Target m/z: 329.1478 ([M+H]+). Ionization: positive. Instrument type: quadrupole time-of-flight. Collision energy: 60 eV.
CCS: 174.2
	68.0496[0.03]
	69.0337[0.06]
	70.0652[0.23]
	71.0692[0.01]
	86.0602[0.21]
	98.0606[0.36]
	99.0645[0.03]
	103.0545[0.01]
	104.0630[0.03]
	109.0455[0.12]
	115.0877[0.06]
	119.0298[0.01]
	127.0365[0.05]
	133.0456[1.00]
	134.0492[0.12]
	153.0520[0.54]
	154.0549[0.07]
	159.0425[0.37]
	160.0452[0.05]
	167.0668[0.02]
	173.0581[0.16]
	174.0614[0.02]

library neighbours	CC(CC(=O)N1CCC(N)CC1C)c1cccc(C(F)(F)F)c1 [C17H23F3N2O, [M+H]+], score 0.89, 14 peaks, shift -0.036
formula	C16H19F3N2O2
fragments	173.0581 C9H8F3+; 159.0425 C8H6F3+; 98.0606 C5H8NO+; 86.0602 C4H8NO+; 70.0652 C4H8N+
groups	amide; benzene ring; pyrrolidine; trifluoromethyl
smiles	CC(CC(=O)N1CCC(C(N)=O)C1)c1ccc(C(F)(F)F)cc1
name	1-{3-[4-(trifluoromethyl)phenyl]butanoyl}pyrrolidine-3-carboxamide
